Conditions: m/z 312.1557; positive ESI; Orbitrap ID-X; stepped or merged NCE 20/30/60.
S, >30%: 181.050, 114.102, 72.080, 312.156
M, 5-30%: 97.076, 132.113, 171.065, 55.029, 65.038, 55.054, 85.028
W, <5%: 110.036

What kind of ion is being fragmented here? [M+H]+. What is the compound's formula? C14H21N3O5. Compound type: Benzene and substituted derivatives / Benzoic acids and derivatives. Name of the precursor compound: Leonurine. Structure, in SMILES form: COc1cc(C(=O)OCCCCN=C(N)N)cc(OC)c1O. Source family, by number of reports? Lamiaceae.
